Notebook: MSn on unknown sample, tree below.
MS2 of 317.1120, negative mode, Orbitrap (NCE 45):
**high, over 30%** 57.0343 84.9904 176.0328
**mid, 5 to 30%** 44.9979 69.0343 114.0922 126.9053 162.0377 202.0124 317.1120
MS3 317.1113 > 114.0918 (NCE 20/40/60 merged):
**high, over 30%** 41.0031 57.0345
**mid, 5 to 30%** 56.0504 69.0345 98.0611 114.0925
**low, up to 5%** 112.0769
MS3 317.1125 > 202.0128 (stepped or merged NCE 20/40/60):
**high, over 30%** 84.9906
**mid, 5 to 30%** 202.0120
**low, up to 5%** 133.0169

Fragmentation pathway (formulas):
C14H16F3N2O3- -(C8H4F3NO2)-> C6H12NO-
C14H16F3N2O3- -(C6H13NO)-> C8H3F3NO2-
ADDUCT	[M-H]-
FORMULA	C14H17F3N2O3
SMILES	c1(NC(=O)N2CCC(C)(O)CC2)ccc(OC(F)(F)F)cc1
